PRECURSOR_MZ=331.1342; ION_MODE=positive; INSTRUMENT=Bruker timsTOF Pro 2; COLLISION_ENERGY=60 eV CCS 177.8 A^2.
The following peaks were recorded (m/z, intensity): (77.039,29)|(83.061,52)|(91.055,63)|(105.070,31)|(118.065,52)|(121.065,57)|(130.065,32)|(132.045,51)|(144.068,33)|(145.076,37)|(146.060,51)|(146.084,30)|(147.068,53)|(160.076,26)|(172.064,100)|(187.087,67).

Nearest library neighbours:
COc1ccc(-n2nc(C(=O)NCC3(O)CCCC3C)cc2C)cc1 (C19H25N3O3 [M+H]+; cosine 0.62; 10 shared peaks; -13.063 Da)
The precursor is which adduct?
[M+H]+
Best-fit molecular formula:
C15H18N6OS
State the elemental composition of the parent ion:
C15H19N6OS+
Label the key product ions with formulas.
187.087 C11H11N2O+; 121.065 C8H9O+; 91.055 C7H7+
What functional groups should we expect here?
methoxy; thioether; benzene ring; imidazole
Can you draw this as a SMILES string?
COc1ccc(-n2ccnc2SC(C)c2nnnn2C)c(C)c1
